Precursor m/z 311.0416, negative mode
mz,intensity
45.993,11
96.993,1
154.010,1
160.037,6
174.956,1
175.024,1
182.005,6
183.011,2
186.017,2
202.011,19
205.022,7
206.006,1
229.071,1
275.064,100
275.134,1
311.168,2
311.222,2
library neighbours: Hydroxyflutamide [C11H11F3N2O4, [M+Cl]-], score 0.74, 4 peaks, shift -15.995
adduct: [M+Cl]-
formula: C11H11F3N2O3
rdbe: 6
class: Benzene and substituted derivatives / Trifluoromethylbenzenes
smiles: CC(C)C(=O)Nc1ccc([N+](=O)[O-])c(C(F)(F)F)c1
name: flutamide
instrument: Orbitrap ID-X
collision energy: merged NCE 15/20/60
